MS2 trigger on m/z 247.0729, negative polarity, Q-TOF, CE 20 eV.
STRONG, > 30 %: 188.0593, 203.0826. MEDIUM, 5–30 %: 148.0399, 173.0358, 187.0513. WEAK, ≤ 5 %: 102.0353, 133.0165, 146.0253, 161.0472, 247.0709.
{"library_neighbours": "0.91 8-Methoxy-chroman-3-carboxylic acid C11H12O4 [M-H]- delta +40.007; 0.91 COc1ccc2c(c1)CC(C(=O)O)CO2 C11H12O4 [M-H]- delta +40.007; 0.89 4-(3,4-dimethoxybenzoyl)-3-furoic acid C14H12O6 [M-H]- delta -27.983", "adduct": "[M-H]-", "neutral_mass": "248.0797", "candidate_formulas": "C12H18ClFS (0.0 ppm), C12H12N2O4 (+1.9 ppm), C10H14F2N2OS (+2.8 ppm); 20 CHNOPSFCl formulas within 10 ppm", "formula": "C12H12N2O4", "fragments": "203.0826 C11H11N2O2-, 188.0593 C10H8N2O2-, 187.0513 C10H7N2O2-, 173.0358 C9H5N2O2-", "neutral_losses": "CO2 (carbon dioxide) to 203.0826", "smiles": "COc1ccc(-c2cc(C(=O)O)[nH]n2)cc1OC"}
